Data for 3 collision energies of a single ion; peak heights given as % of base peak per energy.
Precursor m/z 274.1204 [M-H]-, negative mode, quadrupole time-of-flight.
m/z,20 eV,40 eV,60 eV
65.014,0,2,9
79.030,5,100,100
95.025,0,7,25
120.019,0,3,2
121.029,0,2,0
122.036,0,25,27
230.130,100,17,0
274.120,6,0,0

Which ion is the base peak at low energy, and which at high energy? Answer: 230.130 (C13H16N3O-) and 79.030 (C4H3N2-), respectively.
fragments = 230.130 C13H16N3O-; 122.036 C5H4N3O-; 95.025 C4H3N2O-; 79.030 C4H3N2-
formula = C14H17N3O3
smiles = C=CCC1(NC(=O)c2cnc(C(=O)O)cn2)CCCC1
